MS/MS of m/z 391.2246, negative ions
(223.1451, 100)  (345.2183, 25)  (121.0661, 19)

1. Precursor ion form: [M+HCOO]-
2. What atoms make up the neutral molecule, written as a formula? C20H30N2O3
3. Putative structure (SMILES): Cc1ccc(OCCC(=O)NC2(C(N)=O)CCC(C)(C)CC2)cc1C
4. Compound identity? 1-[3-(3,4-dimethylphenoxy)propanamido]-4,4-dimethylcyclohexane-1-carboxamide
5. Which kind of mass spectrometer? Bruker timsTOF Pro 2
6. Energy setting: 20 eV
7. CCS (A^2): 199.8
